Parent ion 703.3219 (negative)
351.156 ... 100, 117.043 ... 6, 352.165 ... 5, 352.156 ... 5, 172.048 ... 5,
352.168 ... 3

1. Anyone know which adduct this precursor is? [2M-H]-
2. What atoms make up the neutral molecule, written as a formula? C18H20N6O2
3. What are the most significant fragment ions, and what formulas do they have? 351.156 C18H19N6O2-
4. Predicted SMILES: CN1C(=O)CC(CNC(=O)c2cccc3[nH]cnc23)C1c1cnn(C)c1
5. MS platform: Bruker timsTOF Pro 2
6. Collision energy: 60 eV
